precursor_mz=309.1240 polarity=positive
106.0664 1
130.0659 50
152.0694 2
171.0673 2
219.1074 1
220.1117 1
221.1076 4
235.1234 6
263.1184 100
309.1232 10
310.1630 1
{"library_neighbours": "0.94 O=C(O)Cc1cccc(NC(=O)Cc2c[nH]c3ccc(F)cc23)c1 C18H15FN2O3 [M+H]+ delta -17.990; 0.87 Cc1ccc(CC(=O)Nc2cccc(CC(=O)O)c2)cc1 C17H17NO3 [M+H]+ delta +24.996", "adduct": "[M+H]+", "candidate_formulas": "C18H16N2O3 (+2.0 ppm), C10H17F5N2O3 (+2.6 ppm), C13H22F2N2S2 (-8.2 ppm), C9H19F3N2O6 (-9.1 ppm); 45 CHNOPSFCl formulas within 10 ppm", "formula": "C18H16N2O3", "fragments": "263.1184 C17H15N2O+, 235.1234 C16H15N2+, 221.1076 C15H13N2+, 130.0659 C9H8N+", "rdbe": "12", "smiles": "O=C(O)Cc1cccc(NC(=O)Cc2c[nH]c3ccccc23)c1", "name": "2-{3-[2-(1H-indol-3-yl)acetamido]phenyl}acetic acid", "instrument": "Bruker timsTOF Pro 2", "collision_energy": "20 eV", "ccs": "173.3"}
